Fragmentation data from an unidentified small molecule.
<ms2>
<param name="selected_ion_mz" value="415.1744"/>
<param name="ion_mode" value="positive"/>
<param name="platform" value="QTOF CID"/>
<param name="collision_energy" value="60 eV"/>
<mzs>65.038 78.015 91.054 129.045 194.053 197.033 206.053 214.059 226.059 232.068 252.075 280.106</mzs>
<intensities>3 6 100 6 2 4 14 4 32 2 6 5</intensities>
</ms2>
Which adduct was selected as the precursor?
[M+H]+
Q: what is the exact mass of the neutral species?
414.1667
Which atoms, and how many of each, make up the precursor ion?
C22H22F3N4O+
Give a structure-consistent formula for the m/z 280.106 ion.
C14H13F3N3+
Interpret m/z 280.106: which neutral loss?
C8H9NO
What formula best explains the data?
C22H21F3N4O
Degree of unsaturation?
13
Detected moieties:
amide, aniline nitrogen, benzene ring, piperidine, pyrimidine, trifluoromethyl
Output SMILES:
O=C(NCc1ccccc1)C1CCN(c2nc(C(F)(F)F)nc3ccccc23)CC1
